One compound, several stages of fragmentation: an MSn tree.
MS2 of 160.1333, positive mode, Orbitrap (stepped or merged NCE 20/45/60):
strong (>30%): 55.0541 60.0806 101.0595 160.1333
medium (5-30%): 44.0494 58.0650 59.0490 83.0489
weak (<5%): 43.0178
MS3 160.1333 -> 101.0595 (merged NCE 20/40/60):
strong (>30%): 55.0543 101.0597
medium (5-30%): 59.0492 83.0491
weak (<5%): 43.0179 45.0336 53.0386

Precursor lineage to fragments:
C8H18NO2+ -(C3H9N)-> C5H9O2+
adduct	[M]+
formula	C8H18NO2+
smiles	C[N+](C)(C)CCCCC(=O)O
name	delta-Valerobetaine
